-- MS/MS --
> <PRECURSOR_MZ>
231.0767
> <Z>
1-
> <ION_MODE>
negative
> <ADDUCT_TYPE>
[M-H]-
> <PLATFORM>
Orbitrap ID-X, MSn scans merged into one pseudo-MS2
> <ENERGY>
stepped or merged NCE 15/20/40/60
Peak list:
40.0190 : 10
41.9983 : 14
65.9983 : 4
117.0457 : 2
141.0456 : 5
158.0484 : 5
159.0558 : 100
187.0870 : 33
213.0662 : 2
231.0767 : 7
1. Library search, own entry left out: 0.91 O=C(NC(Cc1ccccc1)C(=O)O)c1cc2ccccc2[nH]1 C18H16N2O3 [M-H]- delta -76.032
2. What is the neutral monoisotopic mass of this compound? 232.0848
3. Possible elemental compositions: C8H16F3O2P (-0.1 ppm), C9H16ClF3O (-0.9 ppm), C12H12N2O3 (-3.5 ppm); 8 CHNOPSFCl formulas within 5 ppm
4. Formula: C12H12N2O3
5. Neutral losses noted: CO2 (carbon dioxide) to 187.0870
6. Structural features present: carboxylic acid, benzene ring, pyrimidine
7. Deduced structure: Cc1nc2ccccc2c(=O)n1C(C)C(=O)O
